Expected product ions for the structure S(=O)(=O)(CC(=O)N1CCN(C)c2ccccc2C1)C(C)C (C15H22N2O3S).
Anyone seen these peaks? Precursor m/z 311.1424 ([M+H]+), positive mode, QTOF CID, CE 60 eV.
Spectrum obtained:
ProductMz: 132.081; 131.073; 117.058; 85.053; 130.066; 91.055; 144.081; 174.092; 146.091; 86.061; 105.070
relative abundance: 100; 43; 37; 33; 30; 26; 21; 21; 19; 14; 13
assignment: C9H10N+; C9H9N+; C8H7N+; C4H7NO+; C9H8N+; C7H7+; C10H10N+; C11H12NO+; -; C4H8NO+; C8H9+
